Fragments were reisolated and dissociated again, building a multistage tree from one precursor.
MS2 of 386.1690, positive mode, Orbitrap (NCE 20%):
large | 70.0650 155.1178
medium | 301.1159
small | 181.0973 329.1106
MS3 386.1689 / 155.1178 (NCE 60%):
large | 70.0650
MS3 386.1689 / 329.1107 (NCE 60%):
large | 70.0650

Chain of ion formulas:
C18H23F3N3O3+, minus C10H8F3NO2 gives C8H15N2O+
C18H23F3N3O3+, minus C3H7N gives C15H16F3N2O3+
Precursor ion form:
[M+H]+
Give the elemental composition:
C18H22F3N3O3
Propose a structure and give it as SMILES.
FC(F)(F)Oc1ccc(CCNC(=O)N2CCCC2C(=O)NC2CC2)cc1
